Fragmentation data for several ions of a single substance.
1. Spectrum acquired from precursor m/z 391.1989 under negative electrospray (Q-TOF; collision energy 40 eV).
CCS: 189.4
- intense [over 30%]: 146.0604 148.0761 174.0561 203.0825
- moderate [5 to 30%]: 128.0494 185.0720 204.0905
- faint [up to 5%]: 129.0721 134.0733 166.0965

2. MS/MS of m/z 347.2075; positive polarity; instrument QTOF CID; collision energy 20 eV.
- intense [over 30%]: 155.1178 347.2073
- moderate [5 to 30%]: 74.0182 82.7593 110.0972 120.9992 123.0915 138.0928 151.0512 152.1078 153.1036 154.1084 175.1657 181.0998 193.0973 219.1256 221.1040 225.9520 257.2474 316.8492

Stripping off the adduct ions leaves 346.2007 from 391.1989 as [M+HCOO]-; 346.2002 from 347.2075 as [M+H]+.
Empirical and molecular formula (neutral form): C18H26N4O3
Annotated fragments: from the [M+H]+ precursor, 155.1178 C8H15N2O+; 153.1036 C8H13N2O+; 151.0512 C7H7N2O2+; 138.0928 C8H12NO+; 123.0915 C7H11N2+
Proposed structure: CNC(=O)c1cccc(CCNC(=O)N2CCN3CCOCC3C2)c1
